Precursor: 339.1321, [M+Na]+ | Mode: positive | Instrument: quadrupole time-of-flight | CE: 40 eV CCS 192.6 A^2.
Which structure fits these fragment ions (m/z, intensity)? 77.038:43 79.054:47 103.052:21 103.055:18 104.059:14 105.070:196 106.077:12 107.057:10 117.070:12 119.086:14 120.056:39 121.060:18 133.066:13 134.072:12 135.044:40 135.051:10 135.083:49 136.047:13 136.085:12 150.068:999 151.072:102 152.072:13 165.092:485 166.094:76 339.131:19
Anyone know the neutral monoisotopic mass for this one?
316.1423
Which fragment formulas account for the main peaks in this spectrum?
165.092 C10H13O2+; 150.068 C9H10O2+; 135.083 C9H11O+; 105.070 C8H9+; 79.054 C6H7+
Neutral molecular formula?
C17H20N2O4
What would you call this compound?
5-cyclopropyl-N-[1-(2,5-dimethoxyphenyl)ethyl]-1,2-oxazole-3-carboxamide
Structure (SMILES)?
COc1ccc(OC)c(C(C)NC(=O)c2cc(C3CC3)on2)c1
